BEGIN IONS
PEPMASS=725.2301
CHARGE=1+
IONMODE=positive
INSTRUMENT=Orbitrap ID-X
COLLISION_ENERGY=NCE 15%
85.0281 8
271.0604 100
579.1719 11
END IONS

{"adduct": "[M+H]+", "neutral_mass": "724.2215", "formula": "C33H40O18", "fragments": "579.1719 C27H31O14+; 271.0604 C15H11O5+; 85.0281 C4H5O2+", "class": "Phenylpropanoids and polyketides > Flavonoids > Flavonoid glycosides", "groups": "phenol; alcohol; glycoside; benzene ring", "smiles": "CC1OC(OCC2OC(Oc3cc(O)c4c(=O)cc(-c5ccc(O)cc5)oc4c3)C(OC3OC(C)C(O)C(O)C3O)C(O)C2O)C(O)C(O)C1O", "name": "Ligustroflavone"}
